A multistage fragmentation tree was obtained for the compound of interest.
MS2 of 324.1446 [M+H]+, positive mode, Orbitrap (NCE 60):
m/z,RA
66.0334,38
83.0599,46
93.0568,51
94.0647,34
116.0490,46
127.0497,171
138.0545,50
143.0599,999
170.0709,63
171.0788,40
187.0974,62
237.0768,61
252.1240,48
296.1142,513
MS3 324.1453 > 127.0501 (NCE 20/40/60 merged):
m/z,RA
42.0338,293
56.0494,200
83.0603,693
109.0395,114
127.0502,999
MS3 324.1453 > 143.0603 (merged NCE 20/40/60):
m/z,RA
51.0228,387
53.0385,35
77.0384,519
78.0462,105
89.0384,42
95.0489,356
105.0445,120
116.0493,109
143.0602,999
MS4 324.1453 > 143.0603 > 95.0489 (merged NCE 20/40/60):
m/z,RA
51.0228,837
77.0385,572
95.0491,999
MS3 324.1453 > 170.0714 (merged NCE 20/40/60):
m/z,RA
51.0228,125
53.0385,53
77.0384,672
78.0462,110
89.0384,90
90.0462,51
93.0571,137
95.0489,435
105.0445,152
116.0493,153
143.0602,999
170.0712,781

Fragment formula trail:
C17H18N5O2+ -(C12H11N3)-> C5H7N2O2+
C17H18N5O2+ -(C7H10N2O2)-> C10H8N3+
Formula	C17H17N5O2
Smiles	CCOC(=O)c1cnn(-c2cc(Nc3ccccc3)ncn2)c1C
Name	ethyl 1-(6-anilino-4-pyrimidinyl)-5-methyl-1H-pyrazole-4-carboxylate
